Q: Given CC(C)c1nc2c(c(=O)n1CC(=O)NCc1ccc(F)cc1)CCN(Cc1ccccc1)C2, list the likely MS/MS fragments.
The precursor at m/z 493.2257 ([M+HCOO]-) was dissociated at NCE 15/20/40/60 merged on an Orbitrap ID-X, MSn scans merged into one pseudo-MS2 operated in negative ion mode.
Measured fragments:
Major [>30%]:
282.1610 [C17H20N3O-], 296.1766 [C18H22N3O-], 447.2201 [C26H28FN4O2-]
Moderate [5-30%]:
44.9976, 91.0552 [C7H7-], 150.0797 [C8H10N2O-], 163.0877 [C9H11N2O-], 190.0985 [C10H12N3O-], 205.1216 [C11H15N3O-], 254.1297 [C15H16N3O-], 281.1531, 322.1559 [C19H20N3O2-]
